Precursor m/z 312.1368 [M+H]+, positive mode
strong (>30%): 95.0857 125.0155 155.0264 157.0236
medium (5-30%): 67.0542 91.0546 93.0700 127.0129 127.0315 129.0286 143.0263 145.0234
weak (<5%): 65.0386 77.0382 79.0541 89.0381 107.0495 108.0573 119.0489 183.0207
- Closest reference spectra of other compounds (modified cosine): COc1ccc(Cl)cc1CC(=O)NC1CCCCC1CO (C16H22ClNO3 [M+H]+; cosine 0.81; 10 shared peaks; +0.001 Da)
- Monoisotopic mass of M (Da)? 311.1288
- Formulas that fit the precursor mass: C13H23ClFNO4 (-1.4 ppm), C16H22ClNO3 (+2.3 ppm), C12H20F3N3OS (+5.2 ppm), C10H23ClN5O2P (+5.6 ppm), C9H18F5N3O3 (+8.6 ppm); 34 CHNOPSFCl formulas within 10 ppm
- Which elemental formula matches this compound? C16H22ClNO3
- What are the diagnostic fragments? 125.0155 = chlorobenzyl
- Connectivity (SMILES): Cc1c(Cl)cccc1OCC(=O)NC1CCC(CO)CC1
- Instrument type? Bruker timsTOF Pro 2
- Energy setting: 40 eV
- CCS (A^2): 182.4
